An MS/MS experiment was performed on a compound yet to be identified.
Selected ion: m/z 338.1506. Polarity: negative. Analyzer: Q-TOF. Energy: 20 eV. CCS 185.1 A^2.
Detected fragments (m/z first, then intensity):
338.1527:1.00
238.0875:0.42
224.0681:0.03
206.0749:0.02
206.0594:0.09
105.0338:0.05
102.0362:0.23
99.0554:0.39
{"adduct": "[M-H]-", "formula": "C19H21N3O3", "groups": "lactam; methoxy; urea; benzene ring; piperazine", "smiles": "COc1ccccc1C(NC(=O)N1CCNC(=O)C1)c1ccccc1"}
